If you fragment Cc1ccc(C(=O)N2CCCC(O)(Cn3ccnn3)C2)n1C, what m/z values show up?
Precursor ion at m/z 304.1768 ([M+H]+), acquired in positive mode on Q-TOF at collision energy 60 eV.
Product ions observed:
DOMINANT, > 30 % | 122.0605
INTERMEDIATE, 5–30 % | 77.0394, 94.0656
MINOR, ≤ 5 % | 78.0342, 93.0574
CCS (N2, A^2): 167.4
